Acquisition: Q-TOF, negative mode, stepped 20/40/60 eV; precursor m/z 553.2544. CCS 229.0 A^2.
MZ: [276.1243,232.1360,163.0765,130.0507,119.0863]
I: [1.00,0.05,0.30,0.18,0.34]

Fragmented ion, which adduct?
[2M-H]-
What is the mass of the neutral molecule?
277.1314
Assigned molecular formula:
C15H19NO4
Fragmentation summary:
276.1243 C15H18NO4-, 232.1360 C14H18NO2-, 130.0507 C5H8NO3-, 119.0863 C9H11-
What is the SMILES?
CCC(C(=O)N1CCOCC1C(=O)O)c1ccccc1
